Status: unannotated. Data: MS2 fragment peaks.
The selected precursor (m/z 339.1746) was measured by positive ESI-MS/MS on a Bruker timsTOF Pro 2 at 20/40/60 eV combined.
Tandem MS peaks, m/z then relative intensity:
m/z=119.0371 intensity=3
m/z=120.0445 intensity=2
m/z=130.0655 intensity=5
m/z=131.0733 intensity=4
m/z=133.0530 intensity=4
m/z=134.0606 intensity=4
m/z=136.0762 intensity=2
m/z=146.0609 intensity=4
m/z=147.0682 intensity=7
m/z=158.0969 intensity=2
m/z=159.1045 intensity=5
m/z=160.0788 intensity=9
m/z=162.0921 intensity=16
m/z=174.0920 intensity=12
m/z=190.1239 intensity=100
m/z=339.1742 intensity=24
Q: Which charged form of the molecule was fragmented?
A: [M+H]+
Q: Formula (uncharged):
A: C17H26N2O3S
Q: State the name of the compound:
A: 3-{[1-(2-methoxyphenyl)piperidin-3-yl]amino}-1lambda6-thiane-1,1-dione
Q: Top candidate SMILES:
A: C1(NC2CCCS(=O)(=O)C2)CCCN(c2ccccc2OC)C1
